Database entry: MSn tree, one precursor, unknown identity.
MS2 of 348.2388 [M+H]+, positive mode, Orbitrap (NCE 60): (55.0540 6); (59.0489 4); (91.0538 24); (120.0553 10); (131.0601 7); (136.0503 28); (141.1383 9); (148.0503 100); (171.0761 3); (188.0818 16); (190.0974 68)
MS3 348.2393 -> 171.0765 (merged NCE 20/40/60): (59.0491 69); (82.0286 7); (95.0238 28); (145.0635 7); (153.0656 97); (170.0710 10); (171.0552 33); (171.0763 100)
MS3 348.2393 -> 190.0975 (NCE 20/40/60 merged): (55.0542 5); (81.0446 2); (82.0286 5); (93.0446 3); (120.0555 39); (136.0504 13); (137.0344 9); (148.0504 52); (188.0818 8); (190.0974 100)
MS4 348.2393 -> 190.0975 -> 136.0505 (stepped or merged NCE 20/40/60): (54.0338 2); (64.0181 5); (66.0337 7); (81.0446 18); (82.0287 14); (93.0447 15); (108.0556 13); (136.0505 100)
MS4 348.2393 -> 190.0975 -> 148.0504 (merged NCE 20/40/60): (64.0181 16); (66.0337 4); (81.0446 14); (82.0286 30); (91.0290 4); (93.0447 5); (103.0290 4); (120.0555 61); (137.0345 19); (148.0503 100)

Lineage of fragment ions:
C18H30N5O2+ -(C8H18N2O)-> C10H12N3O+ -(C4H6)-> C6H6N3O+
C18H30N5O2+ -(C8H18N2O)-> C10H12N3O+ -(C3H6)-> C7H6N3O+
What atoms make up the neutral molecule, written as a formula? C18H29N5O2
Elucidated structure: CC(C)(O)CN1CCN(C(=O)Nc2cccnc2N2CCCC2)CC1
